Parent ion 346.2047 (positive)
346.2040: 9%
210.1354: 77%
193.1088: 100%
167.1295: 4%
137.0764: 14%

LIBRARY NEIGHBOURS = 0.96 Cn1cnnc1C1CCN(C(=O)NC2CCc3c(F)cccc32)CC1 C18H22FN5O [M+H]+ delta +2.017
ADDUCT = [M+H]+
NEUTRAL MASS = 345.1965
FORMULA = C18H24FN5O
FRAGMENTS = 210.1354 C9H16N5O+, 193.1088 C9H13N4O+, 167.1295 C8H15N4+, 137.0764 C9H10F+
SMILES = Cc1ccc(C(C)NC(=O)N2CCC(c3nncn3C)CC2)cc1F
INSTRUMENT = Bruker timsTOF Pro 2
COLLISION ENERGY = 20 eV
CCS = 176.0
